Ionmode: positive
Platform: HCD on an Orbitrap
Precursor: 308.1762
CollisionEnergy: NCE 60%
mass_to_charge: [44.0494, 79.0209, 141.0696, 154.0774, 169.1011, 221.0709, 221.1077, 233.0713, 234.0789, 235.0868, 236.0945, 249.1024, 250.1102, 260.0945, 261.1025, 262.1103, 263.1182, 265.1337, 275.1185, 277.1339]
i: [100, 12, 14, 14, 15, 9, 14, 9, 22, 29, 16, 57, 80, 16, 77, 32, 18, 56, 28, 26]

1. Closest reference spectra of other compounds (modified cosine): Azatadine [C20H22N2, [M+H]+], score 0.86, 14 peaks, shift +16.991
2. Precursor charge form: [M+H]+
3. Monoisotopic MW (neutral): 307.1685
4. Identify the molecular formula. C19H21N3O
5. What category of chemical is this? Benzazepines
6. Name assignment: Alcaftadine
7. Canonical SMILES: CN1CCC(=C2c3ccccc3CCn3c(C=O)cnc32)CC1
